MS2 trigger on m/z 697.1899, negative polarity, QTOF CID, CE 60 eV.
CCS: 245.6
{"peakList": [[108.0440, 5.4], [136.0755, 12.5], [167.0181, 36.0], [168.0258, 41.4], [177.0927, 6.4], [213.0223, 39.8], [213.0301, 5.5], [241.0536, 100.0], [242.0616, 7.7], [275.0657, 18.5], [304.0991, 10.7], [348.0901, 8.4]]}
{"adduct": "[2M-H]-", "neutral_mass": "349.0984", "formula": "C17H19NO5S", "fragments": "348.0901 C17H18NO5S-; 213.0223 C9H9O4S-; 168.0258 C8H8O2S-; 167.0181 C8H7O2S-; 136.0755 C8H10NO-", "smiles": "CCOc1ccccc1NS(=O)(=O)c1ccc(CCC(=O)O)cc1", "name": "3-{4-[(2-ethoxyphenyl)sulfamoyl]phenyl}propanoic acid"}
